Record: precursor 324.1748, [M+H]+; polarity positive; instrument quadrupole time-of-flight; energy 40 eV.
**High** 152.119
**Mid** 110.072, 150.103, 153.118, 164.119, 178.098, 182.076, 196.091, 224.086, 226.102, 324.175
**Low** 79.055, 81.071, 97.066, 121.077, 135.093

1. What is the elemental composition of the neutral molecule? C16H25N3O2S
2. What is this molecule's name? N-(2-methyl-4,5,6,7-tetrahydro-2H-indazol-3-yl)-2-{[(oxan-2-yl)methyl]sulfanyl}acetamide
3. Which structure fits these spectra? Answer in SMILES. Cn1nc2c(c1NC(=O)CSCC1CCCCO1)CCCC2
